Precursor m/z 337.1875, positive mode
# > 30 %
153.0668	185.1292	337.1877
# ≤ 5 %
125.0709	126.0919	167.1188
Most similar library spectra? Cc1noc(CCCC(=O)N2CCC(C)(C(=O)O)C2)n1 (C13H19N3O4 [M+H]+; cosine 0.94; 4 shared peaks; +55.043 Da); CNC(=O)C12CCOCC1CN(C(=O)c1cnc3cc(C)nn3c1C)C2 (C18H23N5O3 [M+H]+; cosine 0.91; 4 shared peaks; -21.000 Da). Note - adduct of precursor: [M+H]+. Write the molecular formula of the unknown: C16H24N4O4. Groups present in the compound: amide; pyrrolidine. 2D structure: CNC(=O)C12CCOCC1CN(C(=O)CCCc1nc(C)no1)C2. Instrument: Bruker timsTOF Pro 2. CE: 20 eV. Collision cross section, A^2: 179.4.
